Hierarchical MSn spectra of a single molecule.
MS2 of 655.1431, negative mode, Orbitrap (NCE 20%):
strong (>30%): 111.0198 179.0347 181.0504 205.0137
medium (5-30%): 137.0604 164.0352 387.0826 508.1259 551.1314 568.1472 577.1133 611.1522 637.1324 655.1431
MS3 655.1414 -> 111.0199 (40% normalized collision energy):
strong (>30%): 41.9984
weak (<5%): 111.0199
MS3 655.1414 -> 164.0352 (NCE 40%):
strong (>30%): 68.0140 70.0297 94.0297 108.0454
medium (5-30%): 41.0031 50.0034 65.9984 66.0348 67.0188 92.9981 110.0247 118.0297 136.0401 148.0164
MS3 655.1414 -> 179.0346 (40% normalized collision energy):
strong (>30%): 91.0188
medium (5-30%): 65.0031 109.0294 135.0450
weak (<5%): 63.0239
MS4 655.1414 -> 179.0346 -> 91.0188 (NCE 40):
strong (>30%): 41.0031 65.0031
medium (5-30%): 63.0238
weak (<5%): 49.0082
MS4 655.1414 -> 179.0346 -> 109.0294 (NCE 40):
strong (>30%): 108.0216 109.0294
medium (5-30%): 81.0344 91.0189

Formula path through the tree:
C30H27N2O15- -(C26H24O13)-> C4H3N2O2-
C30H27N2O15- -(C21H20N2O11)-> C9H7O4- -(C3H4O3)-> C6H3O-
C30H27N2O15- -(C21H20N2O11)-> C9H7O4- -(C3H2O2)-> C6H5O2-
{"adduct": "[M-H]-", "formula": "C30H28N2O15", "class": "Nucleosides, nucleotides, and analogues > Pyrimidine nucleosides", "smiles": "C=C(Oc1cc(C(=O)OCC2OC(n3ccc(=O)[nH]c3=O)C(OC(C)=O)C2OC(=O)c2c(C)cc(O)cc2OC)ccc1O)C(=O)O"}
